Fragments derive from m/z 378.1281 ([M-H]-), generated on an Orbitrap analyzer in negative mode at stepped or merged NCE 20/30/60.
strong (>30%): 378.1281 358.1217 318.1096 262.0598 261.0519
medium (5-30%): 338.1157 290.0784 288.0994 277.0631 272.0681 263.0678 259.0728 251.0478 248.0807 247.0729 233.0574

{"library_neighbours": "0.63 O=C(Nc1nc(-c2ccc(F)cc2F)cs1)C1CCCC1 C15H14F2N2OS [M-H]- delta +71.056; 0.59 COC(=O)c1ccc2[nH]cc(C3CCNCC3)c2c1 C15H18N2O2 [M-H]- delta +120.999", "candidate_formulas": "C11H19F2N9O2S (+0.9 ppm), C9H24F2N7O3PS (-3.5 ppm), C16H16F3N7O (-3.9 ppm); 55 CHNOPSFCl formulas within 5 ppm", "formula": "C16H16F3N7O", "fragments": "358.1217 C16H14F2N7O-; 318.1096 C16H12N7O-; 263.0678 C13H7N6O-; 251.0478 C12H4FN6-; 233.0574 C12H5N6-", "neutral_losses": "FH (hydrogen fluoride) to 358.1217", "smiles": "N#Cc1cnc(Nc2cc(NCC3CNCCO3)c(C(F)(F)F)cn2)cn1"}
